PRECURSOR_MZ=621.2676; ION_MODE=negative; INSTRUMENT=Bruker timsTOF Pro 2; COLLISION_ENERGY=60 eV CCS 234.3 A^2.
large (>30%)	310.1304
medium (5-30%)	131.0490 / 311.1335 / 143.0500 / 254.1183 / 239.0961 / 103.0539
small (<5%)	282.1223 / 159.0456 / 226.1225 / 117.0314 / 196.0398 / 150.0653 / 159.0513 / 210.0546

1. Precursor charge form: [2M-H]-
2. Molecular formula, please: C16H17N5O2
3. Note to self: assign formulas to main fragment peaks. 310.1304 C16H16N5O2-, 143.0500 C10H7O-, 131.0490 C9H7O-, 103.0539 C8H7-
4. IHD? 11
5. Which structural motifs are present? amide, benzene ring, piperidine, furan
6. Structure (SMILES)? C1CCN(C(=O)c2oc3ccccc3c2C)CC1c1nnn[nH]1
